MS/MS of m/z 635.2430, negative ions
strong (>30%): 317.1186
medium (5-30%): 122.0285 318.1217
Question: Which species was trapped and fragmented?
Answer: [2M-H]-
Question: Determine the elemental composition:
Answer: C13H22N2O5S
Question: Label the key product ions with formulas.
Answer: 122.0285 C3H8NO2S-
Question: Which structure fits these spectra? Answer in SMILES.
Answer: CCN(C1CCN(C(=O)C2CC2C(=O)O)CC1)S(C)(=O)=O
Question: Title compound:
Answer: 2-[4-(N-ethylmethanesulfonamido)piperidine-1-carbonyl]cyclopropane-1-carboxylic acid
Question: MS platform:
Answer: Bruker timsTOF Pro 2
Question: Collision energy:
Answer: 20/40/60 eV combined
Question: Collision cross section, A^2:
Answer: 239.2
